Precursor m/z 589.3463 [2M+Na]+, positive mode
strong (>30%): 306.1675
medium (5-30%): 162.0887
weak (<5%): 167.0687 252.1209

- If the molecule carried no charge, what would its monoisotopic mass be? 283.1784
- What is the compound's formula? C15H25NO4
- Best-matching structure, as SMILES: C(CC1CCCCN1C(=O)C(C)OCC1CC1)C(=O)O
- Which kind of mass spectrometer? Bruker timsTOF Pro 2
- Energy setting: 60 eV
- CCS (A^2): 233.6
